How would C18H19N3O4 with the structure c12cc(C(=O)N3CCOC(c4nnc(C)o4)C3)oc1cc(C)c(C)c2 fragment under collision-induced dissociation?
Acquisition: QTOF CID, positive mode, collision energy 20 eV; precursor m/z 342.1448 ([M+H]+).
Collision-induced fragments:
m/z 168.077;68 (C7H10N3O2+), 173.060;93 (C11H9O2+), 196.072;14 (C8H10N3O3+), 216.103;38 (C13H14NO2+), 258.113;6 (C15H16NO3+), 342.145;100 (C18H20N3O4+)
Ion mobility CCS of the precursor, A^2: 180.7
